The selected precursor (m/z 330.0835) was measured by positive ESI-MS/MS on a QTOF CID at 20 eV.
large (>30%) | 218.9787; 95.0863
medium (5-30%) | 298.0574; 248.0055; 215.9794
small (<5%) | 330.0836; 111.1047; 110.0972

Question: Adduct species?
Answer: [M+H]+
Question: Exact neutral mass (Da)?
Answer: 329.0756
Question: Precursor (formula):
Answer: C14H20NO4S2+
Question: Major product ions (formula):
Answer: 298.0574 C13H16NO3S2+; 248.0055 C8H10NO4S2+; 218.9787 C7H7O4S2+; 215.9794 C7H6NO3S2+; 95.0863 C7H11+
Question: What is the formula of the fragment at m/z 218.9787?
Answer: C7H7O4S2+
Question: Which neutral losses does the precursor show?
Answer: CH4O (methanol) to 298.0574
Question: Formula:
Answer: C14H19NO4S2
Question: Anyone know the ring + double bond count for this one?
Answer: 6
Question: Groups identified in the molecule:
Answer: ester, methoxy, sulfonamide, piperidine, pyrrolidine, thiophene
Question: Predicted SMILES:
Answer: c1(C(=O)OC)scc(C)c1S(=O)(=O)N1CC2C(C1)C2(C)C
